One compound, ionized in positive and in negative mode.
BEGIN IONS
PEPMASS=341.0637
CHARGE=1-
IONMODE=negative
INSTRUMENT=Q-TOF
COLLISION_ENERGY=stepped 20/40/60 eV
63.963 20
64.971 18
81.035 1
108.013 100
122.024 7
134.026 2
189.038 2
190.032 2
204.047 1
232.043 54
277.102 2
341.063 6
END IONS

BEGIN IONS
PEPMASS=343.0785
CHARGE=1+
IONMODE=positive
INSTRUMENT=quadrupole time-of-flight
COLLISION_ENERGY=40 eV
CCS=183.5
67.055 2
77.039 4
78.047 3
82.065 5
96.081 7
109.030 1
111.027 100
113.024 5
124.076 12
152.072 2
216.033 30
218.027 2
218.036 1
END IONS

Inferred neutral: 342.0710 from 341.0637 as [M-H]-; 342.0712 from 343.0785 as [M+H]+
Q: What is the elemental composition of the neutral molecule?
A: C14H18N2O4S2
Q: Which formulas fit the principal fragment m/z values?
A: from the [M+H]+ precursor, 216.033 C8H10NO4S+, 111.027 C6H7S+, 96.081 C6H10N+, 82.065 C5H8N+
Q: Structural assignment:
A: Cc1ccc(CNC(=O)c2cc(S(=O)(=O)N(C)C)oc2C)s1
